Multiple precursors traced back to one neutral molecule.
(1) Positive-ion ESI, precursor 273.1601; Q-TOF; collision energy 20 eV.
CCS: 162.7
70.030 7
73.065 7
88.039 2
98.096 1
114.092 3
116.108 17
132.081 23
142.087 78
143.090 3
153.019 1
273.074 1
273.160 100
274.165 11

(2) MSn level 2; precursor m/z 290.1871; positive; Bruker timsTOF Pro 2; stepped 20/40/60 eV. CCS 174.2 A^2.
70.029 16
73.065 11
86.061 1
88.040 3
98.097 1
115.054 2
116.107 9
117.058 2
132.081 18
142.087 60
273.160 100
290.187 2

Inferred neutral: 289.1794 from 273.1601 as [M+H-NH3]+; 289.1798 from 290.1871 as [M+H]+
Candidate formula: C16H23N3O2. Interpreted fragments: from the [M+H-NH3]+ precursor, 142.087 C7H12NO2+; 132.081 C9H10N+; 116.108 C6H14NO+; 73.065 C4H9O+; 70.030 C3H4NO+. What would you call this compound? N-[(1R,2R)-1-amino-2,3-dihydro-1H-inden-2-yl]-2,2-dimethylmorpholine-4-carboxamide. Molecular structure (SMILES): CC1(C)CN(C(=O)NC2Cc3ccccc3C2N)CCO1.
